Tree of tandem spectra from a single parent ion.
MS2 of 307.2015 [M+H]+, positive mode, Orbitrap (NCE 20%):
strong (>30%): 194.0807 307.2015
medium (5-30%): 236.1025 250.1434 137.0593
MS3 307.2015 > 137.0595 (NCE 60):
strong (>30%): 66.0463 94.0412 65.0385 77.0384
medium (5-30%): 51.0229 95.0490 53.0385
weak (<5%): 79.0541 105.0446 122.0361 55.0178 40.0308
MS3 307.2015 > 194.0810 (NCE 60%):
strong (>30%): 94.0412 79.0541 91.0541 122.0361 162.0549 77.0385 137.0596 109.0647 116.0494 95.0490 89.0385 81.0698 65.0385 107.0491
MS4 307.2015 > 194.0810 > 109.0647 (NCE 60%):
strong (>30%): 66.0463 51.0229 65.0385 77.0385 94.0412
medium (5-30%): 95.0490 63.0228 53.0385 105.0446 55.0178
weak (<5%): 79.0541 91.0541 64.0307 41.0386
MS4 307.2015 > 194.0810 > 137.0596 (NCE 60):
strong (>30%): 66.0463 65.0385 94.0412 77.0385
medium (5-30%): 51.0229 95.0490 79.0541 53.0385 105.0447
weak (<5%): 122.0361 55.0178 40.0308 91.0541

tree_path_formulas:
C17H27N2O3+ -(C9H18N2O)-> C8H9O2+
C17H27N2O3+ -(C7H15N)-> C10H12NO3+ -(C3H3NO2)-> C7H9O+
C17H27N2O3+ -(C7H15N)-> C10H12NO3+ -(C2H3NO)-> C8H9O2+
Question: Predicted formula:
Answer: C17H26N2O3
Question: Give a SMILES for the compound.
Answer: COc1cccc(CNC2CC2)c1OCC(=O)NC(C)(C)C
